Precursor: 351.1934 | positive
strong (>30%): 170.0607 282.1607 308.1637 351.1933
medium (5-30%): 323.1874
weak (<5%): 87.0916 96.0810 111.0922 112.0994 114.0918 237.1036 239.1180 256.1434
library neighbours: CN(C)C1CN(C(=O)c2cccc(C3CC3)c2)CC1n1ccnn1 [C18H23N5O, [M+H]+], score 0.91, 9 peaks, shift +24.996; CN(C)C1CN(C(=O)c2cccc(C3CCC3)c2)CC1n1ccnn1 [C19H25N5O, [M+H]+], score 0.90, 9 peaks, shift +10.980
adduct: [M+H]+
neutral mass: 350.1855
formula: C19H22N6O
fragments: 308.1637 C18H20N4O+; 282.1607 C17H20N3O+; 170.0607 C11H8NO+
groups: amide; tertiary amine; nitrile; benzene ring; pyrrolidine
smiles: CN(C)C1CN(C(=O)c2ccc(C3(C#N)CC3)cc2)CC1n1ccnn1
instrument: Bruker timsTOF Pro 2
collision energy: 20 eV
ccs: 193.5
